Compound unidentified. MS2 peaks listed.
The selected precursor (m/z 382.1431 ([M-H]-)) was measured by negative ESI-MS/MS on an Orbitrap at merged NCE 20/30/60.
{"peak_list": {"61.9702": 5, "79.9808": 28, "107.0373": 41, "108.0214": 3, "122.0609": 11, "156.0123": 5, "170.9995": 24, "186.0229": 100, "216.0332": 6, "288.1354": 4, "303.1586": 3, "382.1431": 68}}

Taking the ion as [M-H]-, the neutral mass is 382.1431 + 1.0073 = 383.1504 Da.
Candidates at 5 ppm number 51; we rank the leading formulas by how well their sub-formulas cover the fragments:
C10H22FN9O4S +1.1 ppm, 100%
C15H27F2N3O2S2 -2.3 ppm, 100%
C17H25N3O5S -2.9 ppm, 100%
C11H26N7O4PS -0.2 ppm, 97%
C12H26ClN7O3S -0.7 ppm, 97%
Fragment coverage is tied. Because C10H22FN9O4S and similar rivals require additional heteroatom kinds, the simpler C17H25N3O5S is chosen (-2.9 ppm; RDBE 7).
Main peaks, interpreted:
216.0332 C8H10NO4S-, loss of C9H14N2O
186.0229 C7H8NO3S-, loss of C10H16N2O2
170.9995 C6H5NO3S-, loss of C11H19N2O2
156.0123 C6H6NO2S-, loss of C11H18N2O3
122.0609 C7H8NO-, loss of C10H16N2O4S
107.0373 C6H5NO-, loss of C11H19N2O4S
79.9808 H2NO2S-, loss of C17H22N2O3
The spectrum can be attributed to Veralipride, C17H25N3O5S, C1CCC(CNC(=O)c2cc(S(N)(=O)=O)cc(OC)c2OC)N1CC=C.
Compound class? Benzene and substituted derivatives / Benzenesulfonamides
